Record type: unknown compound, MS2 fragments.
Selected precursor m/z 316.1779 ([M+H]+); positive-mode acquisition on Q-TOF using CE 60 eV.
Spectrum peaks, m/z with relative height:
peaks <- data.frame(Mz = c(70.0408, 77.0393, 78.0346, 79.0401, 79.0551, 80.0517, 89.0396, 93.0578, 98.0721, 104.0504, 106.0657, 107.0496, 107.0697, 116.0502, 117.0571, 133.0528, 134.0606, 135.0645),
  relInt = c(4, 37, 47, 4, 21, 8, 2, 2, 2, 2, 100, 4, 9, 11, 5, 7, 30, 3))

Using [M+H]+, the arithmetic 316.1779 - 1.0073 gives 315.1706 Da for M.
formula_candidates=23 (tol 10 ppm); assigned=C16H21N5O2; error=+3.5 ppm; rdbe=9
Annotated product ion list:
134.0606 C8H8NO+, loss of C8H14N4O
133.0528 C6H5N4+, loss of C10H17NO2
116.0502 C8H6N+, loss of C8H16N4O2
106.0657 C7H8N+, loss of C9H14N4O2
80.0517 C5H6N+, loss of C11H16N4O2
78.0346 C5H4N+, loss of C11H18N4O2
77.0393 C6H5+, loss of C10H17N5O2
70.0408 C2H4N3+, loss of C14H18N2O2
Substructures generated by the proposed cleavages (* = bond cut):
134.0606 *C(=O)c1ccncc1CC
106.0657 *c1ccncc1CC
80.0517 *c1ccncc1*
78.0346 *c1ccncc1*
Final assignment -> 2-(4-ethyl-4H-1,2,4-triazol-3-yl)-4-(3-ethylpyridine-4-carbonyl)morpholine, C16H21N5O2, CCc1cnccc1C(=O)N1CCOC(c2nncn2CC)C1
